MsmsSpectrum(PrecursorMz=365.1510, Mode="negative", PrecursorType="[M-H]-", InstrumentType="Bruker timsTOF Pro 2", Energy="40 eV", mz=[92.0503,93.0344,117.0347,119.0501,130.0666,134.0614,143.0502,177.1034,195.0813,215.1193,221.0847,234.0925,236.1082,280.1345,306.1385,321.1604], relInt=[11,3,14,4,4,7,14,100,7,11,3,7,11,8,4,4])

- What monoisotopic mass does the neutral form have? 366.1580
- Determine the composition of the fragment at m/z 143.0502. C10H7O-
- Best-fit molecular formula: C21H22N2O4
- Which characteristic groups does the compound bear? carboxylic acid; amide; benzene ring; pyridine; furan
- Annotated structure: CCCN(C(=O)c1ccc(C(=O)O)c(C)n1)C(C)c1cc2ccccc2o1
